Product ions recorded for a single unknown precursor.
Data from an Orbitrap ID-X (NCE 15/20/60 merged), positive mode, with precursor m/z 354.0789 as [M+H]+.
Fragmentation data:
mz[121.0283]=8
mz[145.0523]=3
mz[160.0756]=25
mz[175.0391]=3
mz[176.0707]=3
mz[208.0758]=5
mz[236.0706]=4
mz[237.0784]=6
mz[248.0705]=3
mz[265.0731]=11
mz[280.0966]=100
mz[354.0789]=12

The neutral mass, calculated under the [M+H]+ assumption, is 354.0789 - 1.0073 = 353.0716 Da.
Even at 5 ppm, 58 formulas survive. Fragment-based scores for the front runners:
C9H13F2N7O4S -0.4 ppm, 100%
C13H16N5O3PS +1.3 ppm, 100%
C19H15NO4S -1.6 ppm, 100%
C10H17FN5O4PS -1.9 ppm, 100%
C12H12FN7O3S +2.8 ppm, 100%
Candidate C19H15NO4S preferred (-1.6 ppm, RDBE 13); candidates such as C9H13F2N7O4S achieve the same coverage only with more heteroatom kinds.
With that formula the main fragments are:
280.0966 C17H14NO3+, loss of C2H2OS
265.0731 C16H11NO3+, loss of C3H5OS
248.0705 C16H10NO2+, loss of C3H6O2S
237.0784 C15H11NO2+, loss of C4H5O2S
236.0706 C15H10NO2+, loss of C4H6O2S
160.0756 C10H10NO+, loss of C9H6O3S
121.0283 C7H5O2+, loss of C12H11NO2S
Verdict: 4-(4-methoxyphenyl)-4,11a-dihydro-6H-chromeno[3,2-f][1,4]thiazepine-3,6(2H)-dione, formula C19H15NO4S, SMILES C1=C2C(=O)c3ccccc3OC2SCC(=O)N1c1ccc(OC)cc1.
